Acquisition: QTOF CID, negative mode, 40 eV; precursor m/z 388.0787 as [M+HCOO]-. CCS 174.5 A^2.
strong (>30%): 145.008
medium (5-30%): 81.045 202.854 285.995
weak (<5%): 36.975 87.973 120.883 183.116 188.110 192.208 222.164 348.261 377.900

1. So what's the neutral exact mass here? 343.0802
2. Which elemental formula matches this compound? C14H15F2N3O3S
3. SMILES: Cn1nccc1S(=O)(=O)N1CC(O)CC1c1cc(F)ccc1F
